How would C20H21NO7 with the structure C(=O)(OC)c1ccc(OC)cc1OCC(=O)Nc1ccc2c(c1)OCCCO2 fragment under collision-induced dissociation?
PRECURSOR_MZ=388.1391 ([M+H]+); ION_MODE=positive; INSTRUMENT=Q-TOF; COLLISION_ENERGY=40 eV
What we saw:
HIGH, >30% at m/z 151.039 [C8H7O3+] 178.087 [C10H12NO2+].
MID, 5-30% at m/z 120.045 [C7H6NO+] 137.060 [C8H9O2+] 148.040 [C8H6NO2+] 164.071 [C9H10NO2+] 165.055 [C9H9O3+] 204.066 [C11H10NO3+] 206.082 [C11H12NO3+] 312.123 [C18H18NO4+] 328.118 [C18H18NO5+].
LOW, <5% at m/z 92.050 [C6H6N+] 136.040 [C7H6NO2+] 150.054 [C8H8NO2+] 162.055 [C9H8NO2+] 164.035 [C8H6NO3+] 176.034 [C9H6NO3+] 176.071 [C10H10NO2+] 298.106 [C17H16NO4+] 356.115 [C19H18NO6+].
CCS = 193.1
